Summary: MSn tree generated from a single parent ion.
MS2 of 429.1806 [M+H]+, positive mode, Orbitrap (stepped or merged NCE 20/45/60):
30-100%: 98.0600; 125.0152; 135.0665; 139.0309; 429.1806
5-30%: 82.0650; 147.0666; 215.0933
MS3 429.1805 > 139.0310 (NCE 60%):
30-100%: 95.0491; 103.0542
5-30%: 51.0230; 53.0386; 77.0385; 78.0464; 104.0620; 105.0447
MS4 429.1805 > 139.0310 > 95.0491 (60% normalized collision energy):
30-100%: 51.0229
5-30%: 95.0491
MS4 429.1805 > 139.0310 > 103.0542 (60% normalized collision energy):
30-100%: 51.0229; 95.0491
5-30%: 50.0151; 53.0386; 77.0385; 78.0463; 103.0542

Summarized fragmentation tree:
C21H26ClN6O2+ -(C13H18N6O2)-> C8H8Cl+ -(ClH)-> C8H7+
Predicted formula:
C21H25ClN6O2
Annotated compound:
capivasertib
Q: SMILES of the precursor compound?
NC1(C(=O)NC(CCO)c2ccc(Cl)cc2)CCN(c2ncnc3[nH]ccc23)CC1
